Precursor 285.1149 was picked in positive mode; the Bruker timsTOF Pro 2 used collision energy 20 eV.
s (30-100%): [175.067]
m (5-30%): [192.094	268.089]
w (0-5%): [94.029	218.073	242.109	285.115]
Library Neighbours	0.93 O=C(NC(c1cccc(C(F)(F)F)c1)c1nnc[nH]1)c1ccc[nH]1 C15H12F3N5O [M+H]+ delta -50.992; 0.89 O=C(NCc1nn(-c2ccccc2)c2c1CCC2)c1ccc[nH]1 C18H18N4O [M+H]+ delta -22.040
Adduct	[M+H]+
Neutral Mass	284.1073
Formula	C15H13FN4O
Fragments	268.089 C15H11FN3O+, 192.094 C10H11FN3+, 175.067 C10H8FN2+
Groups	amide; benzene ring; pyrazole; aryl fluoride
Smiles	O=C(NCc1ccn(-c2ccc(F)cc2)n1)c1ccc[nH]1
